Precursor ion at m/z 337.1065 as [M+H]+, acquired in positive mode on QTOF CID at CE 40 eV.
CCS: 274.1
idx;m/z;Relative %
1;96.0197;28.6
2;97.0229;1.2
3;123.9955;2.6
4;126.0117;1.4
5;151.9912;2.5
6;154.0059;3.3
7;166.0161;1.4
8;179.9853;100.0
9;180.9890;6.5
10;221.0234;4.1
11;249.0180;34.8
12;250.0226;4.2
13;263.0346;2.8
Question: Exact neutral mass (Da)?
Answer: 336.0989
Question: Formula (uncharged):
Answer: C15H17ClN4O3
Question: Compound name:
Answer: methyl 5-(1-tert-butyl-1H-1,2,4-triazole-3-amido)-2-chlorobenzoate
Question: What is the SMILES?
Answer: COC(=O)c1cc(NC(=O)c2ncn(C(C)(C)C)n2)ccc1Cl
